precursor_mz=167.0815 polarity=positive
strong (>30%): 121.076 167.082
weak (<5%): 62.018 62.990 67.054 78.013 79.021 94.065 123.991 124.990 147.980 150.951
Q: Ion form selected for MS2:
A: [M+H]+
Q: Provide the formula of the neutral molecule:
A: C8H10N2O2
Q: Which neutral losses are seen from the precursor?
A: CH2O2 (formic acid (or H2O + CO)) to 121.076
Q: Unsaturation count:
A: 5
Q: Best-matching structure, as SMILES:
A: O=C(O)Cn1cc(C2CC2)cn1
Q: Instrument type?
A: Orbitrap ID-X
Q: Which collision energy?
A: NCE 20%
